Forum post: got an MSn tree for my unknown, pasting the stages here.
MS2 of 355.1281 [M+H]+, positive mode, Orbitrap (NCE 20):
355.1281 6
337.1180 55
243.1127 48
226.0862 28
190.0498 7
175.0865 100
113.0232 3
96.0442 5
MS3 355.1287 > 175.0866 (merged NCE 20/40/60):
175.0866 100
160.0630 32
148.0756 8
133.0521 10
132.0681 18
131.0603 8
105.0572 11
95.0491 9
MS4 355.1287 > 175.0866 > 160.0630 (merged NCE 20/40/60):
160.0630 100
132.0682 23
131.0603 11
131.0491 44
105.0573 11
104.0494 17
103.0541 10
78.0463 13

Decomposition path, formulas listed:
C19H19N2O5+ -(C9H8O4)-> C10H11N2O+ -(CH3)-> C9H8N2O+
What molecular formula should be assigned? C19H18N2O5. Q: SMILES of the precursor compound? COc1ccc(C2=NN(C(=O)C3CC3C(=O)O)C(c3ccco3)C2)cc1.
